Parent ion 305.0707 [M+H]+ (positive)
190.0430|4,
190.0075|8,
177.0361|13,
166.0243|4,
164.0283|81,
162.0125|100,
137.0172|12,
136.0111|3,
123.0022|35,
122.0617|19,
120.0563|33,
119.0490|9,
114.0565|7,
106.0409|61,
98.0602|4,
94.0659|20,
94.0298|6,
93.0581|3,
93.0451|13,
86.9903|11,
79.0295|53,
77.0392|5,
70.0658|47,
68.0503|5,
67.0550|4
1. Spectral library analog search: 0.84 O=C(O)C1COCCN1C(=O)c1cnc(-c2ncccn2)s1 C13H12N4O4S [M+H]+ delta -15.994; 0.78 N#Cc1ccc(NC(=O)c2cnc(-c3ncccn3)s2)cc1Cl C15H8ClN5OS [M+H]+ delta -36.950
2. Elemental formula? C13H12N4O3S
3. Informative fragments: 70.0658 = pyrrolinium (proline/pyrrolidine immonium)
4. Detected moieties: carboxylic acid, amide, pyrrolidine, thiazole, pyrimidine
5. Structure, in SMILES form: O=C(O)C1CCCN1C(=O)c1cnc(-c2ncccn2)s1
6. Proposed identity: 1-[2-(pyrimidin-2-yl)-1,3-thiazole-5-carbonyl]pyrrolidine-2-carboxylic acid
7. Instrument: Bruker timsTOF Pro 2
8. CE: 60 eV
9. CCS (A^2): 165.7
